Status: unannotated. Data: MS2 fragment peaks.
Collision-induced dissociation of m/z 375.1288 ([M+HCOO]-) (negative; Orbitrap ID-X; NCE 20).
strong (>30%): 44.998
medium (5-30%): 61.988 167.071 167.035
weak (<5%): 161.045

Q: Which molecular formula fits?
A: C15H22O8
Q: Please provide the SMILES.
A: COc1cc(CCO)ccc1OC1OC(CO)C(O)C(O)C1O
Q: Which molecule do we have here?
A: Homovanillyl alcohol 4-O-glucoside
